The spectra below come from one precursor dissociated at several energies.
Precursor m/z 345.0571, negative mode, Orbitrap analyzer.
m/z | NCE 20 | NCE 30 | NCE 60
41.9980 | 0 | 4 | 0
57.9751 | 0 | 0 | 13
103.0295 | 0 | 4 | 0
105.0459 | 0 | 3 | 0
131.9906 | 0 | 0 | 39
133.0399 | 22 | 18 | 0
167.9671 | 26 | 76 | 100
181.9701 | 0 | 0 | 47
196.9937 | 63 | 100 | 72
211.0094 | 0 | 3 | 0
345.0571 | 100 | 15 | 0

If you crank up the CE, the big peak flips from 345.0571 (C16H14ClN4OS-) to 167.9671 (C7H3ClNS-).
Question: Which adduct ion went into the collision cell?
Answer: [M-H]-
Question: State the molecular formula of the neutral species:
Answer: C16H15ClN4OS
Question: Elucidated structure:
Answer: c1cc(CNC(=O)CN(C)c2nc3c(Cl)cccc3s2)ccn1
